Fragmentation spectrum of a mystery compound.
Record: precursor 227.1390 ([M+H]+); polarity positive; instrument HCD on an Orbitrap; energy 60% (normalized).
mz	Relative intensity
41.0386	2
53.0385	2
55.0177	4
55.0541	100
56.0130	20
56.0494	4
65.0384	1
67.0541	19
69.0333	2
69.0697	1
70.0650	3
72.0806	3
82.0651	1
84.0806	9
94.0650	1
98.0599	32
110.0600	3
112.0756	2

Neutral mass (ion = [M+H]+): 227.1390 - 1.0073 = 226.1317 Da.
Candidate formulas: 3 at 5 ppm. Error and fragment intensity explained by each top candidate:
C11H18N2O3 -0.1 ppm, 100%
C9H20F2N2S +0.9 ppm, 58%
C6H19ClN6O +3.7 ppm, 1%
Flag: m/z 98.0599 has no C9H20F2N2S-derived formula; C11H18N2O3 gives C5H8NO+.
In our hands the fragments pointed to C11H18N2O3: -0.1 ppm, RDBE 4.
Interpretation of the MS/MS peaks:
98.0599 C5H8NO+, loss of C6H11NO2
84.0806 C5H10N+, loss of C6H9NO3; tetrahydropyridinium (piperidine type)
67.0541 C5H7+, loss of C6H12N2O3
56.0494 C3H6N+, loss of C8H13NO3
56.0130 C2H2NO+, loss of C9H17NO2
55.0541 C4H7+, loss of C7H12N2O3
55.0177 C3H3O+, loss of C8H16N2O2
Each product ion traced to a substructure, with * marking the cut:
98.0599 *C(=O)N1CCCC1
84.0806 *C1CCN(*)CC1
55.0541 *CCCC*
Formula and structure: C11H18N2O3; O=C(O)C1CCN(C(=O)N2CCCC2)CC1
